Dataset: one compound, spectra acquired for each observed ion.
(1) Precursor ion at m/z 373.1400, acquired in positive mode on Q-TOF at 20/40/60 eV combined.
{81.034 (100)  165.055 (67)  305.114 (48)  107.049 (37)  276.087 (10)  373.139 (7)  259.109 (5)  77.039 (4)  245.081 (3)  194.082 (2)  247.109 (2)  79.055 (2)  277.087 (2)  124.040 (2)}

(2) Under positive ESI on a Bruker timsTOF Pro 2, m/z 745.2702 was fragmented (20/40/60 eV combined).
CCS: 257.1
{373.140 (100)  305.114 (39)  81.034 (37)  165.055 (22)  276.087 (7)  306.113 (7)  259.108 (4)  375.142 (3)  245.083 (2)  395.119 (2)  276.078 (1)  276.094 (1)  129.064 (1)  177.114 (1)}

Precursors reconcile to 372.1327 from 373.1400 as [M+H]+, 372.1315 from 745.2702 as [2M+H]+.
Q: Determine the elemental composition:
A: C19H20N2O6
Q: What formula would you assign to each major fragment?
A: from the [2M+H]+ precursor, 373.140 C19H21N2O6+; 305.114 C15H17N2O5+; 276.087 C14H14NO5+; 165.055 C9H9O3+; 81.034 C5H5O+
Q: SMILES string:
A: O=C(O)COc1cccc(CNC(=O)C2CC(=O)N(Cc3ccco3)C2)c1
